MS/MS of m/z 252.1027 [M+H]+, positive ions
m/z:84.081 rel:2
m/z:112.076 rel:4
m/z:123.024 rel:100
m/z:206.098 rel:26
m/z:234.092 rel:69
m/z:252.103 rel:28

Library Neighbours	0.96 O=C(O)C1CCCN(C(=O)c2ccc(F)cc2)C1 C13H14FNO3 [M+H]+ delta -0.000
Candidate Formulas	C10H19Cl2N3 (-0.7 ppm), C13H14FNO3 (-1.4 ppm), C6H14FN7OS (-4.1 ppm), C6H11F2N7O2 (+4.8 ppm); 10 CHNOPSFCl formulas within 5 ppm
Formula	C13H14FNO3
Fragments	234.092 C13H13FNO2+; 206.098 C12H13FNO+; 123.024 C7H4FO+; 112.076 C6H10NO+
Neutral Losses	H2O (water) to 234.092; CH2O2 (formic acid (or H2O + CO)) to 206.098
Smiles	O=C(O)C1CCCN(C(=O)c2ccccc2F)C1
Instrument	Orbitrap ID-X
Collision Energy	NCE 20%
